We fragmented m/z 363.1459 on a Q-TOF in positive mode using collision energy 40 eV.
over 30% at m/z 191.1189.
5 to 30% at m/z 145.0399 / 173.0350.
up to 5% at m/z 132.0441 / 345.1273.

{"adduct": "[M+H]+", "formula": "C20H18N4O3", "rdbe": "14", "groups": "amide; lactam; benzene ring", "smiles": "O=C(Nc1cccc(N2CCCCC2=O)c1)c1n[nH]c2ccccc2c1=O"}
